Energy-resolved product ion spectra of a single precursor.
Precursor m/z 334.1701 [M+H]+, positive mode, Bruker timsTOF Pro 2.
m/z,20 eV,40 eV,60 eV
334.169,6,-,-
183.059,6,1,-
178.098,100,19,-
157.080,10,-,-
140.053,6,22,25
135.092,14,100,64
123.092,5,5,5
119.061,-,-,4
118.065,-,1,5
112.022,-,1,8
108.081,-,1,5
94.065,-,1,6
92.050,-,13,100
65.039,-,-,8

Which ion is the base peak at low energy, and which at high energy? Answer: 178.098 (C9H12N3O+) and 92.050 (C6H6N+), respectively.
Note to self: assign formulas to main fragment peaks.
178.098 C9H12N3O+; 157.080 C7H13N2S+; 140.053 C7H10NS+; 135.092 C8H11N2+; 92.050 C6H6N+
Molecular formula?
C16H23N5OS
Identify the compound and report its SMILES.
CCC(NC(=O)NCc1cccnc1N(C)C)c1nc(C)cs1
